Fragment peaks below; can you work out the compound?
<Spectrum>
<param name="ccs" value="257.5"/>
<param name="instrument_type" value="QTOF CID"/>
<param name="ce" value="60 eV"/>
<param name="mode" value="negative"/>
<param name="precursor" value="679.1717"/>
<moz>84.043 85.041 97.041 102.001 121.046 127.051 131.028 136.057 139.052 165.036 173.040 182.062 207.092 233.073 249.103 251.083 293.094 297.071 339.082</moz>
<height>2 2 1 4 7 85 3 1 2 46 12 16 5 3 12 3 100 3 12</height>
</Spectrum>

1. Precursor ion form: [2M-H]-
2. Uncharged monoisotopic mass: 340.0893
3. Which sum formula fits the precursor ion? C30H33F2N4O8S2-
4. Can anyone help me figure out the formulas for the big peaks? 293.094 C14H14FN2O4-; 165.036 C9H6FO2-; 127.051 C5H7N2O2-
5. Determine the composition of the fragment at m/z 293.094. C14H14FN2O4-
6. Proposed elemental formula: C15H17FN2O4S
7. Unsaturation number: 8
8. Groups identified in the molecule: carboxylic acid; amide; thioether; benzene ring; aryl fluoride
9. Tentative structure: CC(=O)N1CSCC1C(=O)NC(CC(=O)O)c1ccc(F)cc1
10. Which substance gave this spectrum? 3-[(3-acetyl-1,3-thiazolidin-4-yl)formamido]-3-(4-fluorophenyl)propanoic acid
